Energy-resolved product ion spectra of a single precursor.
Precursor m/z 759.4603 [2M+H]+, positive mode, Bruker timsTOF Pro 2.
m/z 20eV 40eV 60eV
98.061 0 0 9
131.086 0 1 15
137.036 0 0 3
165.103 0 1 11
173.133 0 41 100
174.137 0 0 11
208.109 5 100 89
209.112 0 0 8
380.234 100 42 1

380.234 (C23H30N3O2+) is most intense at low collision energy but is overtaken by 173.133 (C13H17+) at high collision energy.
1. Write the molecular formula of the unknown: C23H29N3O2
2. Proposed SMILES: CC(C)c1ccc2c(c1)C(NC(=O)c1c[nH]c(C(=O)N3CCCC3)c1)CCC2
